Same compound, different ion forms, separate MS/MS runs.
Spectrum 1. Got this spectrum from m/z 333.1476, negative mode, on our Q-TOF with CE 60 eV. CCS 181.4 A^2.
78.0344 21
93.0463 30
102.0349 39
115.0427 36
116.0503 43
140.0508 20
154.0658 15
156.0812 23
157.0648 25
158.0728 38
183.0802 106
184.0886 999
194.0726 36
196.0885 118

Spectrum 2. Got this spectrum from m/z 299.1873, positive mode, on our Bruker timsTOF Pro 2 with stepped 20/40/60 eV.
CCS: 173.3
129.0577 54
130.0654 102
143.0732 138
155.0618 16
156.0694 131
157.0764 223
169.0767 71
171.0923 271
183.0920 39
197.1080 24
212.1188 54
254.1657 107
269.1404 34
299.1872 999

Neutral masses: 298.1782 from 333.1476 as [M+Cl]-; 298.1800 from 299.1873 as [M+H]+.
Question: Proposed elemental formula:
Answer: C17H22N4O
Question: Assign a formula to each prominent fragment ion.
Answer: from the [M+Cl]- precursor, 196.0885 C12H10N3-, 184.0886 C11H10N3-, 93.0463 C5H5N2-
Question: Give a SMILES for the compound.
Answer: CCC(C(N)=O)N1CCN(c2ccnc3ccccc23)CC1
Question: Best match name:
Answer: 2-[4-(quinolin-4-yl)piperazin-1-yl]butanamide
